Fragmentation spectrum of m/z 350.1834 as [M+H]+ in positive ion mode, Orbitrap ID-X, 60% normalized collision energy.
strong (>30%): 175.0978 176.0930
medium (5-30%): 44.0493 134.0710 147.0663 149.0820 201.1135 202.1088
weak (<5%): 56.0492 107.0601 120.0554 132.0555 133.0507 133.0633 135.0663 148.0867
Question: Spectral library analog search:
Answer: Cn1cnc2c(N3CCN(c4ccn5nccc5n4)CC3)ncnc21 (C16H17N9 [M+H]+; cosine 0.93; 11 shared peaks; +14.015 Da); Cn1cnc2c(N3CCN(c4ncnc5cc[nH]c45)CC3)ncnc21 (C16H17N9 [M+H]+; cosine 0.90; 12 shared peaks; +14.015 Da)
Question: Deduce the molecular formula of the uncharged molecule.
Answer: C17H19N9
Question: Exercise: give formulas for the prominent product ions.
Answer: 202.1088 C10H12N5+, 201.1135 C11H13N4+, 176.0930 C8H10N5+, 175.0978 C9H11N4+, 149.0820 C7H9N4+
Question: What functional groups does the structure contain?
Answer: piperazine, imidazole, pyrazole, pyrimidine
Question: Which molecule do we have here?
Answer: 9-methyl-6-(4-{2-methylpyrazolo[1,5-a]pyrazin-4-yl}piperazin-1-yl)-9H-purine
Question: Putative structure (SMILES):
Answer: Cc1cc2c(N3CCN(c4ncnc5c4ncn5C)CC3)nccn2n1
